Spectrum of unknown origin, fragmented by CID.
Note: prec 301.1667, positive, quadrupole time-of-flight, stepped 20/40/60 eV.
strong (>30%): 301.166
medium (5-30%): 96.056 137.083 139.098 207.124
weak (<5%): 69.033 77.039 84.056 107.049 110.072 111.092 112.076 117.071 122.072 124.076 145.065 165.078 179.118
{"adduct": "[M+H]+", "formula": "C16H20N4O2", "smiles": "Cc1nnc2n1CCN(C(=O)CCCOc1ccccc1)C2"}
